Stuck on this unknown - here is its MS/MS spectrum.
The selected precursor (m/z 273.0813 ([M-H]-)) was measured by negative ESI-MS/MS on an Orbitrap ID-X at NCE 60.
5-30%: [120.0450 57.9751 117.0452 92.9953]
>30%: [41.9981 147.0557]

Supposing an [M-H]- ion, M works out to 273.0813 + 1.0073 = 274.0886 Da.
We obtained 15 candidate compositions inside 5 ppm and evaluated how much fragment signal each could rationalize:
C13H14N4OS -0.9 ppm, 95%
C10H12F2N4O3 +3.0 ppm, 86%
C15H15ClN2O +4.7 ppm, 86%
Result: C13H14N4OS explains the most MS/MS signal at -0.9 ppm, RDBE 9.
Breaking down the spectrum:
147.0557 C8H7N2O-, loss of C5H6N2S
120.0450 C7H6NO-, loss of C6H7N3S
117.0452 C7H5N2-, loss of C6H8N2OS
41.9981 CNO-, loss of C12H13N3S; cyanate
Compound: Nc1nc2c(s1)CC(NC(=O)c1ccncc1)CC2; Formula: C13H14N4OS
Remember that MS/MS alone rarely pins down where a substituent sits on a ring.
